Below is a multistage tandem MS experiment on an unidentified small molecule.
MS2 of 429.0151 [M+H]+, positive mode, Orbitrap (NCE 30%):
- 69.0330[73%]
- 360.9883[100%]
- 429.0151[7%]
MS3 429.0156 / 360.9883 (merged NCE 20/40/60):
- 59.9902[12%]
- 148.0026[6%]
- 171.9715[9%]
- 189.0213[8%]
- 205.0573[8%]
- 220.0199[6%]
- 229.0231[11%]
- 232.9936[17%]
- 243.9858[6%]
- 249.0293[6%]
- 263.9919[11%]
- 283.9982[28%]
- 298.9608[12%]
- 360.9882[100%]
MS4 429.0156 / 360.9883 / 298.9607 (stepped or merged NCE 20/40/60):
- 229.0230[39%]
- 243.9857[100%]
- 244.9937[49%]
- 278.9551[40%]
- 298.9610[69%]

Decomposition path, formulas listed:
C17H13Cl2F2N4OS+, minus C4H4O gives C13H9Cl2F2N4S+
1. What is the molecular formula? C17H12Cl2F2N4OS
2. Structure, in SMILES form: O=C(Nc1ncc(-c2cc(C(F)F)nn2-c2c(Cl)cccc2Cl)s1)C1CC1
3. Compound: BMS-3
